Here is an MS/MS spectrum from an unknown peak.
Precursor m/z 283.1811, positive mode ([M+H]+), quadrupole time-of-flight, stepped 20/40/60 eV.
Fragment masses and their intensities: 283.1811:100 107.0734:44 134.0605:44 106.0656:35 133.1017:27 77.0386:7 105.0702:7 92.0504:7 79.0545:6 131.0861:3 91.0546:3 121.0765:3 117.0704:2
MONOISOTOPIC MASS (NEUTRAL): 282.1732. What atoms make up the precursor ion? C18H23N2O+. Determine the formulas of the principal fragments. 134.0605 C8H8NO+; 133.1017 C10H13+; 107.0734 C7H9N+; 106.0656 C7H8N+; 77.0386 C6H5+. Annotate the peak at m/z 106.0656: C7H8N+. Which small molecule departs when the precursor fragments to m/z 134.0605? C10H15N. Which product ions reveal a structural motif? 91.0546 = benzyl/tropylium, 77.0386 = phenyl. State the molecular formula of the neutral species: C18H22N2O. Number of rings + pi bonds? 9. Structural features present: amide, benzene ring, pyridine. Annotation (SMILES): Cc1cc(C)cc(CCNC(=O)Cc2ccc(C)nc2)c1.
